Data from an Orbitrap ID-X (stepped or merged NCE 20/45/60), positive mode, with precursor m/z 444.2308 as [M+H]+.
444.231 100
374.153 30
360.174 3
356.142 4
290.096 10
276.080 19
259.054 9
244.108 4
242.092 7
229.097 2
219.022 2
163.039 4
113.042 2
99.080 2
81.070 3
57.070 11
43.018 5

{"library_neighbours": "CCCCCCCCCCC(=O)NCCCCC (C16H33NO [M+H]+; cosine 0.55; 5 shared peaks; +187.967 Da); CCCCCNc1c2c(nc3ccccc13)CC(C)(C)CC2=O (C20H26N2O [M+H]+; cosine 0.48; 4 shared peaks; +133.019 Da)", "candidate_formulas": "C19H34ClN7OS (+0.3 ppm), C16H29N9O6 (-1.3 ppm), C24H33N3O3S (-1.7 ppm), C25H34NO4P (+2.2 ppm), C19H36F3N3OS2 (-3.8 ppm); 58 CHNOPSFCl formulas within 5 ppm", "formula": "C24H33N3O3S", "diagnostic_ions": "57.070 = butyl cation", "rdbe": "10", "smiles": "CCCCCn1c(SCC(=O)C(C)(C)C)nc2cc(C(=O)N3CCCC3)ccc2c1=O"}
